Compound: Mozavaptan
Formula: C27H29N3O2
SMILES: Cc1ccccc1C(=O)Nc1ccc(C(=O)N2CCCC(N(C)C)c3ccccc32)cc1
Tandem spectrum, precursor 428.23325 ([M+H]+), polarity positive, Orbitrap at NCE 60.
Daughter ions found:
# TALL (> 30 %)
119.04877 [C8H7O+]
# MEDIUM (5–30 %)
91.05389 [C7H7+], 121.02804
# SHORT (≤ 5 %)
109.06447, 144.08050 [C10H10N+], 238.08603 [C15H12NO2+]
